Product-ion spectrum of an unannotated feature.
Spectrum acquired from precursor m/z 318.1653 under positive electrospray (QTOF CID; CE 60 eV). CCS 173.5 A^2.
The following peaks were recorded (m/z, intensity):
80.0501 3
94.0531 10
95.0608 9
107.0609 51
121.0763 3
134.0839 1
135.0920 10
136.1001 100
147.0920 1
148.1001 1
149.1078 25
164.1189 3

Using [M+H]+, the arithmetic 318.1653 - 1.0073 gives 317.1580 Da for M.
Elemental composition C14H24FN3O2S (+2.2 ppm, RDBE 4), picked from 29 formulas within 10 ppm.
Interpreting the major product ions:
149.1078 C9H13N2+, loss of C5H12FNO2S
136.1001 C8H12N2+, loss of C6H13FNO2S
135.0920 C8H11N2+, loss of C6H14FNO2S
107.0609 C6H7N2+, loss of C8H18FNO2S
95.0608 C5H7N2+, loss of C9H18FNO2S
94.0531 C5H6N2+, loss of C9H19FNO2S
Product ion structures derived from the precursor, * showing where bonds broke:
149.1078 *CCc1cn2c(n1)CCCC2
136.1001 *Cc1cn2c(n1)CCCC2
135.0920 *Cc1cn2c(n1)CCCC2
What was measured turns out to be CC(C)(CF)CS(=O)(=O)NCCc1cn2c(n1)CCCC2, i.e. C14H24FN3O2S.
